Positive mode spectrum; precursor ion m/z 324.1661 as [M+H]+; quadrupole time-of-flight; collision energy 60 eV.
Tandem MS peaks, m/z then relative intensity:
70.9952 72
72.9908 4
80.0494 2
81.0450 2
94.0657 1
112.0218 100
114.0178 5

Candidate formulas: C9H22ClN9O2 (+1.0 ppm), C15H22FN5S (+2.6 ppm), C17H20F3N3 (-6.5 ppm); 25 CHNOPSFCl formulas within 10 ppm. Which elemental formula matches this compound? C15H22FN5S. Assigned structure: c1(C)nc(CN2CC(F)CC2CN(C)Cc2cc[nH]n2)cs1.
